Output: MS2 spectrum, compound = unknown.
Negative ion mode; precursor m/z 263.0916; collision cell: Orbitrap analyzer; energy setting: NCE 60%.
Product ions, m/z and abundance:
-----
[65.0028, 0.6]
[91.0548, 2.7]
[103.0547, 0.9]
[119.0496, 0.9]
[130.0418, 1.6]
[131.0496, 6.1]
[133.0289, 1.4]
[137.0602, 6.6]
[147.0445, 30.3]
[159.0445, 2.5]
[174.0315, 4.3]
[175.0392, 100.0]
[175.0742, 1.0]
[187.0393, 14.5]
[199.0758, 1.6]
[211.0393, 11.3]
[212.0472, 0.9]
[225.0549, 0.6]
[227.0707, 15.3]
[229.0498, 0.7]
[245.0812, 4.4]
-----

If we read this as [M-H]-, the neutral should be 263.0916 + 1.0073 = 264.0989 Da.
Note: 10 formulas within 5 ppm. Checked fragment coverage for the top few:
C7H13FN6O4 +2.4 ppm, 83%
C12H18F2O2S -2.6 ppm, 73%
C5H15F3N6OS +3.3 ppm, 62%
C14H16O5 -3.4 ppm, 86%
Fragment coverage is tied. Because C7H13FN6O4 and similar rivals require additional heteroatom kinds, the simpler C14H16O5 is chosen (-3.4 ppm; RDBE 7).
Peak-by-peak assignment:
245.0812 C14H13O4-, loss of water (H2O)
227.0707 C14H11O3-, loss of two waters (H4O2)
211.0393 C13H7O3-, loss of CH8O2
187.0393 C11H7O3-, loss of C3H8O2
175.0392 C10H7O3-, loss of C4H8O2
147.0445 C9H7O2-, loss of C5H8O3
131.0496 C9H7O-, loss of C5H8O4
The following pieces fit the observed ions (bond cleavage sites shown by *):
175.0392 *Cc1cc2ccc(=O)oc2cc1O
147.0445 *c1cc2ccc(=O)oc2cc1*
Structure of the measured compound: (+)-Peusedanol, C14H16O5, CC(C)(O)C(O)Cc1cc2ccc(=O)oc2cc1O.
